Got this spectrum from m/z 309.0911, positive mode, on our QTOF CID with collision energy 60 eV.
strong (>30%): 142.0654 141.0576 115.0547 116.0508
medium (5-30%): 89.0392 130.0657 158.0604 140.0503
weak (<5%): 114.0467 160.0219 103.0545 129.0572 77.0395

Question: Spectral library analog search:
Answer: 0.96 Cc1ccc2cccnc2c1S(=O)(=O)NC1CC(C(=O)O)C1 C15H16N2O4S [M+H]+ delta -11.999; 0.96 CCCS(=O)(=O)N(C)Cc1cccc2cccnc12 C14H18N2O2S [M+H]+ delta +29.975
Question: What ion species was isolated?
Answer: [M+H]+
Question: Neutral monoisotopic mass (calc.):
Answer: 308.0831
Question: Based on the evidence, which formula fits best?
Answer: C14H16N2O4S
Question: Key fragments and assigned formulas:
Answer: 142.0654 C10H8N+, 140.0503 C10H6N+, 130.0657 C9H8N+
Question: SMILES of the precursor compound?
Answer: Cc1ccc2cccnc2c1S(=O)(=O)N(C)CCC(=O)O
